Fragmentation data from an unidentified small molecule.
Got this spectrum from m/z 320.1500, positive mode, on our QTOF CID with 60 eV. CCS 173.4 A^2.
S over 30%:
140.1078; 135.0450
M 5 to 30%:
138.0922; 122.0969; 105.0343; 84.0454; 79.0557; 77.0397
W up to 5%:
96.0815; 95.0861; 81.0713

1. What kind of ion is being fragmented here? [M+H]+
2. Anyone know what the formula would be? C17H21NO5
3. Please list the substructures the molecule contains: carboxylic acid; amide; benzene ring; piperidine
4. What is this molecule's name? 3-{1-[2-(1,3-dioxaindan-5-yl)acetyl]piperidin-2-yl}propanoic acid
5. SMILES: c1c(CC(=O)N2CCCCC2CCC(=O)O)ccc2c1OCO2
